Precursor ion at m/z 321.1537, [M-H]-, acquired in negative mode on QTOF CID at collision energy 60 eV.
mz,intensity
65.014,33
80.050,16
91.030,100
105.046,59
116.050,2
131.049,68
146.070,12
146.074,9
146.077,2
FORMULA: C16H20F2N4O
SMILES: Cn1ccc(-c2cc(C(=O)NC3CCC(C(F)F)CC3)n[nH]2)c1
